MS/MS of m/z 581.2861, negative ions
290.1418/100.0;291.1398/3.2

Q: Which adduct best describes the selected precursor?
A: [2M-H]-
Q: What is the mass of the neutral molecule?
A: 291.1471
Q: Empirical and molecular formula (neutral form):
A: C16H21NO4
Q: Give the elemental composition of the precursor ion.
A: C32H41N2O8-
Q: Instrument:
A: Bruker timsTOF Pro 2
Q: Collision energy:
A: 20 eV
Q: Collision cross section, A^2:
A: 252.3
